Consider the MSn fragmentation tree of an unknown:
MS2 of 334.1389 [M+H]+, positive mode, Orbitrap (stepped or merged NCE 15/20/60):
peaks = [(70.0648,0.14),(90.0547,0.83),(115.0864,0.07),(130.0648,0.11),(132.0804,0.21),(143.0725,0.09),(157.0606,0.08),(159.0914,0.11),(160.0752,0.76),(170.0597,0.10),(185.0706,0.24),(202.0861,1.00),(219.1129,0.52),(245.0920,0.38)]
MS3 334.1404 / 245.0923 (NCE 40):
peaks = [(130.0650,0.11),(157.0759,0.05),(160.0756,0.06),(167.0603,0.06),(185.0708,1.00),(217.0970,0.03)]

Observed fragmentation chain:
C16H20N3O5+, minus C3H7NO2 gives C13H13N2O3+
1. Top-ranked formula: C16H19N3O5
2. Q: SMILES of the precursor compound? COC(=O)CNC(=O)NC(Cc1c[nH]c2ccccc12)C(=O)OC
